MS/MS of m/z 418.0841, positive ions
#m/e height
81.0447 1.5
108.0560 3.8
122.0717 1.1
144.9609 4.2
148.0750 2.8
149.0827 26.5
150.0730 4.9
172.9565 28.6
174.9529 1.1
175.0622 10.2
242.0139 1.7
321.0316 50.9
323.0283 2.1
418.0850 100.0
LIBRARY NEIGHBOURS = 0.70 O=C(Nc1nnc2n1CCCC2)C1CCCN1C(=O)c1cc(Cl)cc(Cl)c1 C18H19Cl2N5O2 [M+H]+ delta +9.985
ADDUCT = [M+H]+
FORMULA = C19H17Cl2N5O2
PRECURSOR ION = C19H18Cl2N5O2+
FRAGMENTS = 175.0622 C8H7N4O+, 172.9565 C7H3Cl2O+, 149.0827 C7H9N4+, 144.9609 C6H3Cl2+
SMILES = c1c(C(=O)N2CCCC2C(=O)Nc2ccc3nc(C)nn3c2)ccc(Cl)c1Cl
INSTRUMENT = Bruker timsTOF Pro 2
COLLISION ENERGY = stepped 20/40/60 eV
CCS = 206.3
